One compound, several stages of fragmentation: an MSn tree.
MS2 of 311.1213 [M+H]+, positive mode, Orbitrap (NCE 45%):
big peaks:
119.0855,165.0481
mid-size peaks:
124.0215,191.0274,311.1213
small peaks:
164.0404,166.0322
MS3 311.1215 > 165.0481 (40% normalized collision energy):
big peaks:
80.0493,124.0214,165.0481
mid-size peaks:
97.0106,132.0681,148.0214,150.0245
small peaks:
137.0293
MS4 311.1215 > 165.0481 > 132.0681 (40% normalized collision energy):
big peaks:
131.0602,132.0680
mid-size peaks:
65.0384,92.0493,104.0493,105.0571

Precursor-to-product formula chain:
C18H19N2OS+ -(C10H10O)-> C8H9N2S+ -(HS)-> C8H8N2+
{"formula": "C18H18N2OS", "smiles": "Cc1ccc(CC(=O)Nc2ccc3sc(C)nc3c2)c(C)c1"}
